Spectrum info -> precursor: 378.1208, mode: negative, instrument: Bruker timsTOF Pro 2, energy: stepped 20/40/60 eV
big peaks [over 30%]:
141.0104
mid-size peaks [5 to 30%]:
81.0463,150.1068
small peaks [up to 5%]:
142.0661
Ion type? [M+HCOO]-
What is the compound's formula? C17H20ClN3O2
Main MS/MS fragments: 141.0104 C7H6ClO-; 81.0463 C4H5N2-
Functional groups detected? amide, benzene ring, piperidine, pyrazole, aryl chloride
Proposed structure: C1CCN(C(=O)COc2cccc(Cl)c2C)CC1c1ccn[nH]1
